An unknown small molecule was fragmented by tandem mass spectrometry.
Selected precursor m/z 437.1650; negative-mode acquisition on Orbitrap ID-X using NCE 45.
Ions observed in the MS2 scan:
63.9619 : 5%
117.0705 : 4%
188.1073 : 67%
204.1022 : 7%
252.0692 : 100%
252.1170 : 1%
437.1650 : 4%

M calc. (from [M-H]-): 437.1650 + 1.0073 = 438.1723 Da
Mass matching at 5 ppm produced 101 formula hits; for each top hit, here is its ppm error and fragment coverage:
C23H26N4O3S -0.7 ppm, 100%
C15H30N6O5S2 +0.8 ppm, 100%
C17H27N8O2PS +1.7 ppm, 100%
Tied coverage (C23H26N4O3S / C15H30N6O5S2). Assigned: C23H26N4O3S | -0.7 ppm | RDBE 13
Interpretation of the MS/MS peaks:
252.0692 C12H14NO3S-, loss of C11H11N3
188.1073 C12H14NO-, loss of C11H11N3O2S
117.0705 C9H9-, loss of C14H16N4O3S
63.9619 O2S-, loss of C23H25N4O
Substructure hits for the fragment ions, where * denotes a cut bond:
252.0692 *S(=O)(=O)c1ccc2c(c1)CCN(C(C)=O)CC2
188.1073 *c1ccc2c(c1)CCN(C(C)=O)CC2
Final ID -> CC(=O)N1CCc2ccc(S(=O)(=O)Nc3cc(-c4cc(C)cc(C)c4)[nH]n3)cc2CC1 | C23H26N4O3S
